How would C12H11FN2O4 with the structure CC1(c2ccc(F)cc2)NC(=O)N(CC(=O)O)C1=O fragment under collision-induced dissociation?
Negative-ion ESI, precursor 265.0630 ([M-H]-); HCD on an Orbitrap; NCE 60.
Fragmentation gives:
206.048 999
95.030 316
41.998 254
191.025 231
98.011 96
40.019 82
84.008 72
207.056 49
149.027 49
164.051 20
